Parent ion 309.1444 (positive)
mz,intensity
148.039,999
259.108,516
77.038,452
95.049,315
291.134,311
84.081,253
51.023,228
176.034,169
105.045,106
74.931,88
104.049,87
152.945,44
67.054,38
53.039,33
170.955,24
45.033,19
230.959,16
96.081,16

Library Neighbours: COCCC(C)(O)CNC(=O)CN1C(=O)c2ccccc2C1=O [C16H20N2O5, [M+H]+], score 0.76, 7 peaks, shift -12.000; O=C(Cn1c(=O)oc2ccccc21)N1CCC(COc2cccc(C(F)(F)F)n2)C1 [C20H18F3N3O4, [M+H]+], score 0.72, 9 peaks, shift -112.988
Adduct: [M+H]+
Candidate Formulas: C15H20N2O5 (-0.3 ppm), C10H21ClN6O3 (+2.5 ppm), C8H17F5N6O (-4.1 ppm); 15 CHNOPSFCl formulas within 5 ppm
Formula: C15H20N2O5
Fragments: 291.134 C15H19N2O4+, 259.108 C14H15N2O3+, 176.034 C9H6NO3+, 148.039 C8H6NO2+, 95.049 C6H7O+, 84.081 C5H10N+, 77.038 C6H5+, 51.023 C4H3+
Diagnostic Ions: 77.038 = phenyl
Smiles: COCCC(C)(O)CNC(=O)Cn1c(=O)oc2ccccc21
Instrument: Orbitrap ID-X, MSn scans merged into one pseudo-MS2
Collision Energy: merged NCE 15/20/40/60
